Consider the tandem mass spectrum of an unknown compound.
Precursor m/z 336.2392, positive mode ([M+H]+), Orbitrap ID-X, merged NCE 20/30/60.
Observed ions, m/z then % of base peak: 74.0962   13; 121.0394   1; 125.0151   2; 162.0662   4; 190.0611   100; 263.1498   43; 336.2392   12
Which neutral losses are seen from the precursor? C4H11N (diethylamine) to 263.1498
State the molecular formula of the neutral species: C17H29N5O2
Name: N'-(5-{[(diethylamino)carbonyl]amino}-2,6-dimethyl-3-pyridinyl)-N,N-diethylurea
Which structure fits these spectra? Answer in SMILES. CCN(CC)C(=O)Nc1cc(NC(=O)N(CC)CC)c(C)nc1C
